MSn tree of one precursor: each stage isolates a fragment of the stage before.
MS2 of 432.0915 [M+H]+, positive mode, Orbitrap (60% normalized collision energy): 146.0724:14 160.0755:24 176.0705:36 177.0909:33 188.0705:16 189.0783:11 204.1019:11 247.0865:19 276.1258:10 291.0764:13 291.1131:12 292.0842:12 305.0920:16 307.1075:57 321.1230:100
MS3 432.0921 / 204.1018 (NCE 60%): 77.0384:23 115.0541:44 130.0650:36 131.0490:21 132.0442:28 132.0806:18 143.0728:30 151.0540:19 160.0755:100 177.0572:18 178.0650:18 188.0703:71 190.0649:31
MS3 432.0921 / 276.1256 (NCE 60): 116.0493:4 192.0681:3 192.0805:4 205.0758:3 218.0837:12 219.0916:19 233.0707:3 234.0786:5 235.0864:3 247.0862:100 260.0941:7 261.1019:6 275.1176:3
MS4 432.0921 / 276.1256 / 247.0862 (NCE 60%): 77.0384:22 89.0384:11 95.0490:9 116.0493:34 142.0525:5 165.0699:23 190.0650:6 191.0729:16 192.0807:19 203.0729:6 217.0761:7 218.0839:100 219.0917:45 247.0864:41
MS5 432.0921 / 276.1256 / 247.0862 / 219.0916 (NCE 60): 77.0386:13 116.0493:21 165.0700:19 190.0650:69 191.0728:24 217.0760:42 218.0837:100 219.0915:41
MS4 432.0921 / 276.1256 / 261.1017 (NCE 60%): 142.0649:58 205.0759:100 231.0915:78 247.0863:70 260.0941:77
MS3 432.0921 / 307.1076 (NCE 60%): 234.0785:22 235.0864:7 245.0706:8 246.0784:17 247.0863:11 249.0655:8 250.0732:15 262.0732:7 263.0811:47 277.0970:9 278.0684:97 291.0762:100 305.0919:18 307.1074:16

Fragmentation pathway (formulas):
C20H23BrN3O3+, minus C8H9BrN2O gives C12H14NO2+
C20H23BrN3O3+, minus C2H7BrNO2 gives C18H16N2O+, minus C2H5 gives C16H11N2O+, minus CO gives C15H11N2+
C20H23BrN3O3+, minus C2H7BrNO2 gives C18H16N2O+, minus CH3 gives C17H13N2O+
C20H23BrN3O3+, minus C2H8BrN gives C18H15N2O3+
1. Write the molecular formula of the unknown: C20H22BrN3O3
2. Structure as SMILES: CNC(=O)N1N=C(c2ccc(Br)cc2)c2cc(OC)c(OC)cc2CC1C
